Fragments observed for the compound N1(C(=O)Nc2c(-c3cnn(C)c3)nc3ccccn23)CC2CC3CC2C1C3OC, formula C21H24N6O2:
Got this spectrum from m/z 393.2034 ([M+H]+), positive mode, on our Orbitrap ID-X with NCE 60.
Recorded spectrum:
DOMINANT (over 30%): 240.0881
INTERMEDIATE (5 to 30%): 96.0443 105.0698 185.0822 199.0614 225.0645
MINOR (up to 5%): 156.0556 171.0665 183.0665 197.0823 212.0932 213.0778
